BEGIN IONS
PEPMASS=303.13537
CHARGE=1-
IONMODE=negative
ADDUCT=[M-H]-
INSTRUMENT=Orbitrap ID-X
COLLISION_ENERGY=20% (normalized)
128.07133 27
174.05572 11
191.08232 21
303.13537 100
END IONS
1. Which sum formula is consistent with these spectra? C16H20N2O4
2. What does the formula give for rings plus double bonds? 8
3. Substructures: carboxylic acid; amide; benzene ring
4. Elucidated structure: Cc1cccc(C(=O)NCC(=O)NCC2(C(=O)O)CCC2)c1
